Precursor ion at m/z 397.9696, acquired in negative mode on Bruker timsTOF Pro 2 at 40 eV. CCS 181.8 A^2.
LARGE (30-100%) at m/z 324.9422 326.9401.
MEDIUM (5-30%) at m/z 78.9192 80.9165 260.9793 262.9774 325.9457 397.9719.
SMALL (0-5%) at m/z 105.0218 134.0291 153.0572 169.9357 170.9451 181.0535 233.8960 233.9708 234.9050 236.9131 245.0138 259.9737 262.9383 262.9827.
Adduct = [M-H]-
Formula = C15H14BrNO5S
Smiles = CCOc1cc(S(=O)(=O)Nc2cccc(C(=O)O)c2)ccc1Br
Name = 3-(4-bromo-3-ethoxybenzenesulfonamido)benzoic acid
